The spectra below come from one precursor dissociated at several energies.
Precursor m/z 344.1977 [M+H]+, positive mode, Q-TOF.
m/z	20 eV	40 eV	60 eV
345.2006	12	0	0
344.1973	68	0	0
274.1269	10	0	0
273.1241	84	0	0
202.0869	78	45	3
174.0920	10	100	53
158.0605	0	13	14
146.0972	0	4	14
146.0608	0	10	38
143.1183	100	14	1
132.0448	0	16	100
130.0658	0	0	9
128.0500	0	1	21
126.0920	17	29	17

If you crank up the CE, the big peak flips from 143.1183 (C7H15N2O+) to 132.0448 (C8H6NO+).
1. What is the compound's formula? C19H25N3O3
2. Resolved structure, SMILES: O=C(CCC1Cc2ccccc2NC1=O)NCCC(=O)N1CCCC1
